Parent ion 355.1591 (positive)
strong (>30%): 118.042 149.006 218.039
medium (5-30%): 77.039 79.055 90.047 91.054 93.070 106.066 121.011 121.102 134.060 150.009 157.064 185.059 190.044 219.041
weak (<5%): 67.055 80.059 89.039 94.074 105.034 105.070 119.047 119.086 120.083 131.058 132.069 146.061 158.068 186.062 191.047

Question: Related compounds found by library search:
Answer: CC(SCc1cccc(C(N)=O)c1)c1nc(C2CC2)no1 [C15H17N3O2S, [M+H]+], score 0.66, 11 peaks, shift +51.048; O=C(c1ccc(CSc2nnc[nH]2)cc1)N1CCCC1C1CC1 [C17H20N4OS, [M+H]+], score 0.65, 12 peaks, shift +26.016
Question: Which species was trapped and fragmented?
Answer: [M+H]+
Question: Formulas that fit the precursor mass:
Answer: C19H28ClO2P (+0.8 ppm), C19H22N4OS (+1.1 ppm), C16H23FN4O2S (-2.1 ppm), C10H21F2N8O2P (+7.1 ppm), C15H25ClF6 (-8.7 ppm); 66 CHNOPSFCl formulas within 10 ppm
Question: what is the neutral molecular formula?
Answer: C19H22N4OS
Question: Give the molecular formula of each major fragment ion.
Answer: 218.039 C10H8N3OS+, 149.006 C8H5OS+, 93.070 C7H9+
Question: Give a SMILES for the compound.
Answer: O=C(c1ccc(CSc2nnc[nH]2)cc1)N1CC2(CCC2)C1C1CC1
Question: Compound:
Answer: 1-cyclopropyl-2-{4-[(4H-1,2,4-triazol-3-ylsulfanyl)methyl]benzoyl}-2-azaspiro[3.3]heptane
Question: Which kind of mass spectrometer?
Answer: Bruker timsTOF Pro 2
Question: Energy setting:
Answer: 40 eV
Question: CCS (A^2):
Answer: 193.6
